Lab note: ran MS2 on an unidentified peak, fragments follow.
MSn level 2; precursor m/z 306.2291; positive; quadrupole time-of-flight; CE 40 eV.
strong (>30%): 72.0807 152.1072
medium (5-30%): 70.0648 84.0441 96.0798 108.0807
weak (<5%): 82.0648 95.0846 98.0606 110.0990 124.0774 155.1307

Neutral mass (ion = [M+H]+): 306.2291 - 1.0073 = 305.2218 Da.
Got 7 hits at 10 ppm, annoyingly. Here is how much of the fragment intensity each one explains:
C16H27N5O +0.9 ppm, 95%
C13H28FN5O2 -2.9 ppm, 69%
C14H32N3O2P -4.6 ppm, 69%
C16H32FNOS +9.7 ppm, 69%
Fragments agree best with C16H27N5O, which has 6 rings plus double bonds and a +0.9 ppm error.
Fragment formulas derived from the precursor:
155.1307 C7H15N4+, loss of C9H13NO
152.1072 C9H14NO+, loss of C7H14N4
124.0774 C7H10NO+, loss of C9H18N4
108.0807 C7H10N+, loss of C9H18N4O
84.0441 C4H6NO+, loss of C12H22N4
72.0807 C4H10N+, loss of C12H18N4O
70.0648 C4H8N+, loss of C12H20N4O
It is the C16H27N5O compound drawn as CN(C)CCn1ccc(NC(=O)C2CC2C2CCNCC2)n1.
